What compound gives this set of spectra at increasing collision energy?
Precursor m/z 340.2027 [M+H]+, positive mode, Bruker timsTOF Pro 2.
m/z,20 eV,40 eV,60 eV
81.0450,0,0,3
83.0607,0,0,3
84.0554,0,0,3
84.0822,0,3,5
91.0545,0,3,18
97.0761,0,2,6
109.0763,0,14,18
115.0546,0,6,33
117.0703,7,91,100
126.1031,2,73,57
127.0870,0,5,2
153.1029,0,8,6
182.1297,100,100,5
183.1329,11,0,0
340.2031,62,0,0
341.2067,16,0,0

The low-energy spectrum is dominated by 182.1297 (C9H16N3O+), the high-energy spectrum by 117.0703 (C9H9+).
Note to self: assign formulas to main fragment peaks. 182.1297 C9H16N3O+; 126.1031 C6H12N3+; 117.0703 C9H9+; 115.0546 C9H7+; 109.0763 C6H9N2+; 91.0545 C7H7+
Proposed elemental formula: C20H25N3O2
SMILES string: CCc1nc(C2CCCN(C(=O)CC3CCc4ccccc43)C2)no1
